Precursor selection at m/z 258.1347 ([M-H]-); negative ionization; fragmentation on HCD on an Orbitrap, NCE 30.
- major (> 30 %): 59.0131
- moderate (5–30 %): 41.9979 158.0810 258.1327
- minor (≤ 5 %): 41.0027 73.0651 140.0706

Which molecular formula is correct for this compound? C12H21NO5. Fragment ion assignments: 41.9979 CNO-. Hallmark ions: 41.9979 = cyanate. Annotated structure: CC(C)(C)OC(=O)N1CCC(O)(CC(=O)O)CC1.
